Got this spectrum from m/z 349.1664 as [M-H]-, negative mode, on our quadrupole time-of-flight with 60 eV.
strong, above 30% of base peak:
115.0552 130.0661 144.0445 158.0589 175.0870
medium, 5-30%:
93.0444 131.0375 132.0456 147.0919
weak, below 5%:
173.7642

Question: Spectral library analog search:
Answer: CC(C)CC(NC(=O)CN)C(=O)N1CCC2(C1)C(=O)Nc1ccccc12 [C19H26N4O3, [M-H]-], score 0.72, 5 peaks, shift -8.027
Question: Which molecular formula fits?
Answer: C20H22N4O2
Question: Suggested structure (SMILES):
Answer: O=C(NCCC1C(=O)Nc2ccccc21)c1ccc(NCC2CC2)nc1
